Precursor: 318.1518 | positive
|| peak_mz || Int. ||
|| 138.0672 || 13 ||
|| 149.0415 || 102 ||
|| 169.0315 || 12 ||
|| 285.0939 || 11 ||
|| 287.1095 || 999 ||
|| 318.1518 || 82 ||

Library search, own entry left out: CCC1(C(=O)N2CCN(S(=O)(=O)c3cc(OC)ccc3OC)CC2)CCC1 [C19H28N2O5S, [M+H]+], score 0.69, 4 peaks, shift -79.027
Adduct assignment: [M+H]+
From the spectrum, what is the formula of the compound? C18H23NO2S
Ion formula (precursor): C18H24NO2S+
Name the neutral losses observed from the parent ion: CH5N (methylamine) to 287.1095
How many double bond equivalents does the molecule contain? 8
Detected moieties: methoxy, secondary amine, benzene ring
Which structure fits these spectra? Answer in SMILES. c1cc(OC)c(OC)cc1Sc1ccccc1CC(C)NC
Common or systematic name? N-(2-{2-[(3,4-dimethoxyphenyl)sulfanyl]phenyl}-1-methylethyl)-N-methylamine
Instrument: Orbitrap ID-X
Collision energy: 20% (normalized)
